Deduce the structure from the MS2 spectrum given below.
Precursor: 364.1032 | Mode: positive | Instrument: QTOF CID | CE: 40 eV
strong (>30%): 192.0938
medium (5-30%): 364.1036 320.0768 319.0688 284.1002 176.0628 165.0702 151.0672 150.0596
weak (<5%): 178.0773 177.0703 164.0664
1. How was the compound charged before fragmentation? [M+H]+
2. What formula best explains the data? C18H16ClF2N3O
3. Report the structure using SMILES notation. Cn1c(N2CCOC(c3ccc(F)cc3Cl)C2)nc2ccc(F)cc21
